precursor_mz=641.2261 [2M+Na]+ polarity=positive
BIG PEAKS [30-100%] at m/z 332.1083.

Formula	C16H17F2NO3
Instrument	Bruker timsTOF Pro 2
Collision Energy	20/40/60 eV combined
Ccs	241.1
